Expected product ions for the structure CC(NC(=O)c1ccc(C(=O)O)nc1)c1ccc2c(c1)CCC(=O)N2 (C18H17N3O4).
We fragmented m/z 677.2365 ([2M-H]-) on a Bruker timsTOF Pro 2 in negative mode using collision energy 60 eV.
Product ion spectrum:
121.040:143[C6H5N2O-] 122.025:45[C6H4NO2-] 146.061:81[C9H8NO-] 165.031:151[C7H5N2O3-] 172.076:125[C11H10NO-] 215.082:22[C12H11N2O2-] 294.125:999[C17H16N3O2-]
CCS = 256.8
